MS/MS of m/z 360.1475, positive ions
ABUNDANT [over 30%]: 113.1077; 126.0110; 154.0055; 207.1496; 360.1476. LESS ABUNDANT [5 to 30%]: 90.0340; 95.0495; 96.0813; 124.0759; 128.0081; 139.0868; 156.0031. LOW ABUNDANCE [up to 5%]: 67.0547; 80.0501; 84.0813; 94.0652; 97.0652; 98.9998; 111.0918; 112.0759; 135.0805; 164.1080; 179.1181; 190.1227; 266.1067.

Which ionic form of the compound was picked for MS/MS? [M+H]+. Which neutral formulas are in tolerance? C19H22ClN3O2 (+0.5 ppm), C10H23FN5O6P (+9.0 ppm), C13H29NO6S2 (-9.5 ppm); 67 CHNOPSFCl formulas within 10 ppm. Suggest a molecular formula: C19H22ClN3O2. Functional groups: amide, pyridine, piperidine, pyrrolidine, aryl chloride. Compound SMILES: O=C(Cc1ccc(Cl)cn1)N1CC2CC(C1)N(C(=O)C1CC13CC3)C2. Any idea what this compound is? 2-(5-chloropyridin-2-yl)-1-(6-{spiro[2.2]pentane-1-carbonyl}-3,6-diazabicyclo[3.2.1]octan-3-yl)ethan-1-one. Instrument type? Bruker timsTOF Pro 2. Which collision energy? 20/40/60 eV combined. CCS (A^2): 180.0.
